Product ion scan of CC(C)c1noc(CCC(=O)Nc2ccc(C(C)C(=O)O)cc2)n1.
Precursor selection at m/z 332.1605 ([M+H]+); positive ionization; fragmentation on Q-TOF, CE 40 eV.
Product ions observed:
ProductMz|I(rel)|label
202.087|100|C12H12NO2+
125.035|74|C5H5N2O2+
166.087|47|C9H12NO2+
120.081|30|C8H10N+
198.103|11|C12H12N3+
174.092|11|C11H12NO+
226.098|8|C13H12N3O+
184.077|8|C12H10NO+
